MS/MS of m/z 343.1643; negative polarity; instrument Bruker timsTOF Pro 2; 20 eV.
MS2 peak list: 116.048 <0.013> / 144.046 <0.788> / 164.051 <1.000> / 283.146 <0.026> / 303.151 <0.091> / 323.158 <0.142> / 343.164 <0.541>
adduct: [M-H]-
formula: C17H23F3N2O2
smiles: C1CC(C(=O)Nc2ccc(C)cc2OCC(F)(F)F)CC(C)N1C
name: (2S,4S)-1,2-dimethyl-N-[4-methyl-2-(2,2,2-trifluoroethoxy)phenyl]piperidine-4-carboxamide
